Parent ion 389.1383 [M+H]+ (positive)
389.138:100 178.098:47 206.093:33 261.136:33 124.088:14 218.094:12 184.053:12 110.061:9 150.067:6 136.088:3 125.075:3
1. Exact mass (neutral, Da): 388.1302
2. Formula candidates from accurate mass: C19H21ClN4O3 (+2.1 ppm), C21H21FO6 (-3.1 ppm), C11H26Cl2N8OS (-4.4 ppm); 139 CHNOPSFCl formulas within 10 ppm
3. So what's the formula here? C19H21ClN4O3
4. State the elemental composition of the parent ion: C19H22ClN4O3+
5. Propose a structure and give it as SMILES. CCc1ncc(NC(=O)C2CC(=O)N(CCOc3ccccc3Cl)C2)cn1
6. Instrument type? Bruker timsTOF Pro 2
7. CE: stepped 20/40/60 eV
8. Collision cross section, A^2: 186.8
